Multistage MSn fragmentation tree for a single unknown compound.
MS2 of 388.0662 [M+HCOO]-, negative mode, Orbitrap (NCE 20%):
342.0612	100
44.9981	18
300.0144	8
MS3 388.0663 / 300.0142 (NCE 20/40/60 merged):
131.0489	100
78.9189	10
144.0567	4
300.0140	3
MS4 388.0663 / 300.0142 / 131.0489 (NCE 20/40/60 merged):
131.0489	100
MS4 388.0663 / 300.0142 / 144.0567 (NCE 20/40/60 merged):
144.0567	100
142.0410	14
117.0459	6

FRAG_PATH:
C18H19BrN3O2-, minus C4H8O2 gives C14H11BrN3-, minus C7H6Br gives C7H5N3-
C18H19BrN3O2-, minus C4H8O2 gives C14H11BrN3-, minus C6H5Br gives C8H6N3-
Q: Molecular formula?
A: C17H18BrN3
Q: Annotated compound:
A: N-[(4-BROMOPHENYL)METHYL]-1-(PROPAN-2-YL)-1H-1,3-BENZODIAZOL-2-AMINE
Q: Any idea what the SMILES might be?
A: c1cc(CNc2nc3ccccc3n2C(C)C)ccc1Br
